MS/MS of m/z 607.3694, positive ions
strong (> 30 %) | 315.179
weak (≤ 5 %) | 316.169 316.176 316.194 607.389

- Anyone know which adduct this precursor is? [2M+Na]+
- Formula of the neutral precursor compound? C15H24N4O2
- Write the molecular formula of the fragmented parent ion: C30H48N8NaO4+
- Instrument: Bruker timsTOF Pro 2
- Which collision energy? 20 eV
- CCS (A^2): 248.3
